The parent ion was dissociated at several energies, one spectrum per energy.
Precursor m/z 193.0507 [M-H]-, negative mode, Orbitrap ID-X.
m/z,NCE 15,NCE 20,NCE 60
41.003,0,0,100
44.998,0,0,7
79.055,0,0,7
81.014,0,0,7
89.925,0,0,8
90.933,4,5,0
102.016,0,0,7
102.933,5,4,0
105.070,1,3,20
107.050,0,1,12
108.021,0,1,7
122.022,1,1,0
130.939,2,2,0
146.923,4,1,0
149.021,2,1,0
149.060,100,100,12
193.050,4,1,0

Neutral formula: C10H10O4. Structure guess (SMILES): O=C(O)C1COc2cc(O)ccc2C1.
